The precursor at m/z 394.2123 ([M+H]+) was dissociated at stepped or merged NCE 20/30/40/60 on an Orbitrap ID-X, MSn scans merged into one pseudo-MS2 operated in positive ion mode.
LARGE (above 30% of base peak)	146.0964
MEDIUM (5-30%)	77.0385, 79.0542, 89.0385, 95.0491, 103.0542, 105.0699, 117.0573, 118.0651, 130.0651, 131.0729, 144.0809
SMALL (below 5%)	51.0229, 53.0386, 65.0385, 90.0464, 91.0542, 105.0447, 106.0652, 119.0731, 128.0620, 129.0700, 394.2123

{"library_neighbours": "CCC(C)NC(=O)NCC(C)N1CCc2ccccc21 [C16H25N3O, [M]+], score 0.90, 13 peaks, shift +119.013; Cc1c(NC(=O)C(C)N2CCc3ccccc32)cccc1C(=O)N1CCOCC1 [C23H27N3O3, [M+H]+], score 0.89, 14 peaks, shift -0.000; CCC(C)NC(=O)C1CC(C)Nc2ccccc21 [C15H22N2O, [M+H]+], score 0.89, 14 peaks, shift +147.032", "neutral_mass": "393.2052", "formula": "C23H27N3O3", "groups": "amide; aniline nitrogen; benzene ring; morpholine", "smiles": "CC(C(=O)NCc1ccc(C(=O)N2CCOCC2)cc1)N1CCc2ccccc21"}
